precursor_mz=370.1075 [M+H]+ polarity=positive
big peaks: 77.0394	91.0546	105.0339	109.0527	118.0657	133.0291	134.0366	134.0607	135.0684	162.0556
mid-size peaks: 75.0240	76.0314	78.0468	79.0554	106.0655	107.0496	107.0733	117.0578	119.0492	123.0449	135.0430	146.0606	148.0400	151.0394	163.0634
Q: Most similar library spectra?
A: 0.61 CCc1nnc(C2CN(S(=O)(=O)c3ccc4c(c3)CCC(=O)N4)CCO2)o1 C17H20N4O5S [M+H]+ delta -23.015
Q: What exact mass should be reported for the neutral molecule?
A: 369.0995
Q: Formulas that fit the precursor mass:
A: C15H17ClFN5O3 (-0.5 ppm), C15H19N3O6S (+2.1 ppm), C24H16FNS (+4.0 ppm), C21H12FN5O (-6.4 ppm), C12H20F5NO4S (-8.4 ppm); 121 CHNOPSFCl formulas within 10 ppm
Q: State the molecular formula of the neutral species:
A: C15H19N3O6S
Q: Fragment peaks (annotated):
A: 162.0556 C9H8NO2+; 135.0684 C8H9NO+; 134.0607 C8H8NO+; 133.0291 C8H5O2+; 118.0657 C8H8N+; 105.0339 C7H5O+; 91.0546 C7H7+; 77.0394 C6H5+
Q: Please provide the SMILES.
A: COc1ccc(S(=O)(=O)NC2CC(=O)N(C)C2=O)cc1C(=O)N(C)C
Q: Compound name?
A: 2-methoxy-N,N-dimethyl-5-[(1-methyl-2,5-dioxopyrrolidin-3-yl)sulfamoyl]benzamide
Q: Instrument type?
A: Bruker timsTOF Pro 2
Q: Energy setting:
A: 60 eV
Q: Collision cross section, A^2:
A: 180.8
